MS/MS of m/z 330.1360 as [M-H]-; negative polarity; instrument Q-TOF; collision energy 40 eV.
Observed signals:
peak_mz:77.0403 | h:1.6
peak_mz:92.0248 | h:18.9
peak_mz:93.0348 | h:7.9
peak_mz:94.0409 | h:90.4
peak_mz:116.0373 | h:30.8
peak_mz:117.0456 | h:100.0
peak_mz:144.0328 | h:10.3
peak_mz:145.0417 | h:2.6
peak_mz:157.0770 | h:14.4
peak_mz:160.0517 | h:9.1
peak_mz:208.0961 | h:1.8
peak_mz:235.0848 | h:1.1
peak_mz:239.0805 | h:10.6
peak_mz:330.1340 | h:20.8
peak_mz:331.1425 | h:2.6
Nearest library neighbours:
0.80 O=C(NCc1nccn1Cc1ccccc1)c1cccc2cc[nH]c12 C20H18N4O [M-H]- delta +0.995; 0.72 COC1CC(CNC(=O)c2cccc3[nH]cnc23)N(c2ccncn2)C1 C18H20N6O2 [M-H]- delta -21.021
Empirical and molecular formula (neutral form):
C19H17N5O
RDBE:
14
Proposed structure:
O=C(NCc1nccn1Cc1ccccc1)c1cccc2cn[nH]c12
Name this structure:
N-[(1-benzyl-1H-imidazol-2-yl)methyl]-1H-indazole-7-carboxamide
